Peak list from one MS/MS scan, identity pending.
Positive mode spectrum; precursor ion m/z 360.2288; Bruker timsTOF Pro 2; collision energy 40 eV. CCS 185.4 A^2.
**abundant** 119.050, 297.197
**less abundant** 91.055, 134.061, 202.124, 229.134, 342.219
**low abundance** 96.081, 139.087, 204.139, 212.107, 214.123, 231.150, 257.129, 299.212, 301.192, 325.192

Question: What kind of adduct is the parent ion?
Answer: [M+H]+
Question: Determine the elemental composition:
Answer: C20H29N3O3
Question: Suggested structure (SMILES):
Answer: NC(=O)CC1(O)CCCN(Cc2cccc(C(=O)N3CCCCC3)c2)C1
